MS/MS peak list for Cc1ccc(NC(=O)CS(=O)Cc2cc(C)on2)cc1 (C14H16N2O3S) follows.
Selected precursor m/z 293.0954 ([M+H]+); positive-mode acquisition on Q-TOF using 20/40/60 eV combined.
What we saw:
146.0605 [100] C9H8NO+
91.0545 [29] C7H7+
105.0701 [27]
144.0120 [24] C5H6NO2S+
148.0758 [19] C9H10NO+
150.0917 [17] C9H12NO+
108.0806 [14] C7H10N+
118.0653 [13] C8H8N+
149.0833 [12] C9H11NO+
97.0522 [12] C5H7NO+
201.1029 [9]
128.0171 [8] C5H6NOS+
107.0736 [7] C7H9N+
106.0654 [7] C7H8N+
186.0233 [6] C7H8NO3S+
96.0443 [6] C5H6NO+
93.0576 [6] C6H7N+
166.0873 [6]
82.0290 [6] C4H4NO+
120.0815 [5] C8H10N+
CCS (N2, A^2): 164.1
